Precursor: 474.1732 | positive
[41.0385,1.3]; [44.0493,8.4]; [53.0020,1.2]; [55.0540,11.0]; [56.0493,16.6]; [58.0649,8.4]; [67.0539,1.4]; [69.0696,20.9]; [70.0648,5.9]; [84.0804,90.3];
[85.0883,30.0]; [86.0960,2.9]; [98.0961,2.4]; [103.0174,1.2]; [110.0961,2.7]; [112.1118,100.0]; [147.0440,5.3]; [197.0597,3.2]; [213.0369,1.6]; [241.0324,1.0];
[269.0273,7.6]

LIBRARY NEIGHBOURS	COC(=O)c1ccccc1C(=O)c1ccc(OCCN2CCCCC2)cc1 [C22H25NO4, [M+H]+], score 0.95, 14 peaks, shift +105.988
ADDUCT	[M+H]+
CANDIDATE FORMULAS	C28H27NO4S (-0.3 ppm), C29H23N5S (-3.2 ppm), C18H29Cl2N9S (+3.3 ppm), C30H29Cl2N (-3.8 ppm), C22H32ClNO6S (+4.3 ppm); 131 CHNOPSFCl formulas within 5 ppm
FORMULA	C28H27NO4S
PRECURSOR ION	C28H28NO4S+
FRAGMENTS	112.1118 C7H14N+; 85.0883 C5H11N+; 84.0804 C5H10N+
DIAGNOSTIC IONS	84.0804 = tetrahydropyridinium (piperidine type)
CLASS	Organic oxygen compounds > Organooxygen compounds > Carbonyl compounds
SMILES	O=C(c1ccc(OCCN2CCCCC2)cc1)c1c(-c2ccc(O)cc2)sc2cc(O)ccc12
NAME	raloxifene
INSTRUMENT	Orbitrap ID-X
COLLISION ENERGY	60% (normalized)
